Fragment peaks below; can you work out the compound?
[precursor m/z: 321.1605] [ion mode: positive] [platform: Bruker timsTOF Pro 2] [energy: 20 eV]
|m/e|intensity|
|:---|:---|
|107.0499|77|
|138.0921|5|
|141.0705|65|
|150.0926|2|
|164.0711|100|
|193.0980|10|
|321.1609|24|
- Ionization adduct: [M+H]+
- What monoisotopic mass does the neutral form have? 320.1525
- The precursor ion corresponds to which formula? C20H21N2O2+
- Interpreted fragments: 164.0711 C9H10NO2+, 141.0705 C11H9+, 107.0499 C7H7O+
- Label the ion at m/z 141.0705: C11H9+
- Which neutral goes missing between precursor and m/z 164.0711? C11H11N
- Empirical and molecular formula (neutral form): C20H20N2O2
- Total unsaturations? 12
- Which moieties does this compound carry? phenol; urea; benzene ring
- Which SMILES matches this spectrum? c1cccc2cccc(CNC(=O)N(C)Cc3cccc(O)c3)c12
